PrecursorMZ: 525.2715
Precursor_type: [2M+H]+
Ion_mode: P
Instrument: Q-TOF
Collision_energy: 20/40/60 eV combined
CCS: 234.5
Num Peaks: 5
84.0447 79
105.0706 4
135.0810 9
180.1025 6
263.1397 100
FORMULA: C14H18N2O3
SMILES: Cc1cccc(C)c1OCC(=O)NC1CNC(=O)C1
